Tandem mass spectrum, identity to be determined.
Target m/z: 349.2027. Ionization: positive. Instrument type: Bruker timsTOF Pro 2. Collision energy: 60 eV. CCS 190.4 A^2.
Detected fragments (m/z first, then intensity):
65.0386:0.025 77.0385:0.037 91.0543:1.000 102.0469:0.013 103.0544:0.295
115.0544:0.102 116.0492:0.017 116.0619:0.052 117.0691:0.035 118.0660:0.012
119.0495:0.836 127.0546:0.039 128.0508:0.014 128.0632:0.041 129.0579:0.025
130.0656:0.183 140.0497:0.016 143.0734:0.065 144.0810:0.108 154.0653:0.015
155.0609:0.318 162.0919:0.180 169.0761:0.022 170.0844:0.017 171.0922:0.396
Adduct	[M+H]+
Formula	C21H24N4O
Smiles	CN(C)Cc1ccccc1C(=O)NCc1cccc(-c2cnn(C)c2)c1
Name	2-[(dimethylamino)methyl]-N-{[3-(1-methyl-1H-pyrazol-4-yl)phenyl]methyl}benzamide
